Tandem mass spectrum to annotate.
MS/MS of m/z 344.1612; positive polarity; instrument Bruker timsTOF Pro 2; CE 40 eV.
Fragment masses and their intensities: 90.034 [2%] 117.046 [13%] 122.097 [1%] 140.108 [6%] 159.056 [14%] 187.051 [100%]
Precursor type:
[M+H]+
State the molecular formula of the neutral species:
C18H21N3O4
Anyone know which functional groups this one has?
carboxylic acid, amide, benzene ring, piperidine
Annotation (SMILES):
Cc1nc(-c2cccc(C(=O)N3CCCCC3CCC(=O)O)c2)no1
